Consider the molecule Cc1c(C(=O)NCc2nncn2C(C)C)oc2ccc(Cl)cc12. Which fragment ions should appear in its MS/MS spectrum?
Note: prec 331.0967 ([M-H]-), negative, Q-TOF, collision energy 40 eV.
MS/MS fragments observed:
over 30%: 137.0167	165.0122 | 5 to 30%: 83.0616	101.0399	129.0353 | up to 5%: 123.0319
